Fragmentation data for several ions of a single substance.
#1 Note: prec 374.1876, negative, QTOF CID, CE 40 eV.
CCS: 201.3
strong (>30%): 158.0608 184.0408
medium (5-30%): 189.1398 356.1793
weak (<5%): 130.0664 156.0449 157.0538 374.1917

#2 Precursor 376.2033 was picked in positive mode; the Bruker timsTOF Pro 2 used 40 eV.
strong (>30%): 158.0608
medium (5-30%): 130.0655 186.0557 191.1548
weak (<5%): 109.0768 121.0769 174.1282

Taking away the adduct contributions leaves 375.1949 from 374.1876 as [M-H]-; 375.1960 from 376.2033 as [M+H]+.
Q: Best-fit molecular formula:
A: C23H25N3O2
Q: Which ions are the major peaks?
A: from the [M+H]+ precursor, 191.1548 C12H19N2+; 186.0557 C11H8NO2+; 158.0608 C10H8NO+; 130.0655 C9H8N+
Q: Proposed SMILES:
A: O=C(Cc1cc2ccccc2[nH]c1=O)Nc1cccc(N2CCCCCC2)c1
